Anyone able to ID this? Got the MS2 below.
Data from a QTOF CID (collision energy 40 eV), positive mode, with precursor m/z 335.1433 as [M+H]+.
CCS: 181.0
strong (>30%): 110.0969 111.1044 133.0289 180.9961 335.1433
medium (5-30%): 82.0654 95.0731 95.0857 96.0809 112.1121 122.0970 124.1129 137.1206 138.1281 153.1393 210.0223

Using [M+H]+, the arithmetic 335.1433 - 1.0073 gives 334.1360 Da for M.
Of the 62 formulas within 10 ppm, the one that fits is C17H22N2O3S (+2.7 ppm, RDBE 8).
Fragment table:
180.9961 C8H5O3S+, loss of C9H18N2
153.1393 C9H17N2+, loss of C8H6O3S
137.1206 C9H15N+, loss of C8H8NO3S
124.1129 C8H14N+, loss of C9H9NO3S
122.0970 C8H12N+, loss of C9H11NO3S
112.1121 C7H14N+, loss of C10H9NO3S
111.1044 C7H13N+, loss of C10H10NO3S
110.0969 C7H12N+, loss of C10H11NO3S
96.0809 C6H10N+, loss of C11H13NO3S
The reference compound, CN1CCCC2(CCN(S(=O)(=O)c3cc4ccccc4o3)C2)C1, has the formula C17H22N2O3S.
